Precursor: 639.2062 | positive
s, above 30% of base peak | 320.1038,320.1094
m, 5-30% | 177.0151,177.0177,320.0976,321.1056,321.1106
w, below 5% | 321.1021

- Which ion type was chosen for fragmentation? [2M+H]+
- Top-ranked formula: C15H17N3O3S
- Total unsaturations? 9
- Which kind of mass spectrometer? Bruker timsTOF Pro 2
- Energy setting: 20 eV
- CCS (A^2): 245.0
